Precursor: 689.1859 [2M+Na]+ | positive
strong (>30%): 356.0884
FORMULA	C15H15F4NO3
INSTRUMENT	Bruker timsTOF Pro 2
COLLISION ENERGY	20 eV
CCS	225.3
